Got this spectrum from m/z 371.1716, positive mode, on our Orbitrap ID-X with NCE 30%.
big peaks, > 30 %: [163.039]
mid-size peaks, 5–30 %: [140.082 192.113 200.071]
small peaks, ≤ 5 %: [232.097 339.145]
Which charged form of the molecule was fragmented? [M+H]+
Exact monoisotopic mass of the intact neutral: 370.1641
Formulas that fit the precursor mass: C19H22N4O4 (+0.6 ppm), C17H24F2N4OS (+1.2 ppm), C15H29F2N2O2PS (-3.3 ppm); 39 CHNOPSFCl formulas within 5 ppm
Give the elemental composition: C19H22N4O4
Assigned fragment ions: 339.145 C18H19N4O3+; 200.071 C12H10NO2+; 192.113 C10H14N3O+; 163.039 C9H7O3+; 140.082 C6H10N3O+
What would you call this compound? methyl 2-(3-{[6-(dimethylamino)pyridazin-3-yl]oxy}pyrrolidine-1-carbonyl)benzoate
Structure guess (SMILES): COC(=O)c1ccccc1C(=O)N1CCC(Oc2ccc(N(C)C)nn2)C1
